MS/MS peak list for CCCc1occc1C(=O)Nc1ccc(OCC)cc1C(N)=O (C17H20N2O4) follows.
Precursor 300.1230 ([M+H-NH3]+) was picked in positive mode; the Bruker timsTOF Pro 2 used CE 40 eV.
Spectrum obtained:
| m/z | rel. int. |
|---|---|
| 79.055 | 9 |
| 81.034 | 5 |
| 81.070 | 11 |
| 91.055 | 15 |
| 106.029 | 40 |
| 109.029 | 16 |
| 109.065 | 9 |
| 119.050 | 6 |
| 134.061 | 5 |
| 137.060 | 100 |
| 162.019 | 48 |
| 190.050 | 48 |
